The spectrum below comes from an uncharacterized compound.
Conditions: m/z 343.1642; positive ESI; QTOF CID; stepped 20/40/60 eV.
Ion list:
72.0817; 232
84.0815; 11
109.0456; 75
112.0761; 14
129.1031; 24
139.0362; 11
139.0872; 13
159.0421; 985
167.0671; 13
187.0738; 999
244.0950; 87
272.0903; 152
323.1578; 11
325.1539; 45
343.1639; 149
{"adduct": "[M+H]+", "neutral_mass": "342.1555", "fragments": "325.1539 C17H20F3N2O+; 272.0903 C13H13F3NO2+; 244.0950 C12H13F3NO+; 187.0738 C10H10F3+; 72.0817 C4H10N+", "neutral_losses": "H2O (water) to 325.1539; C4H9N (pyrrolidine) to 272.0903", "formula": "C17H21F3N2O2", "smiles": "C(F)(F)(F)c1cccc(C(C)(C)C(=O)NCC(=O)N2CCCC2)c1"}
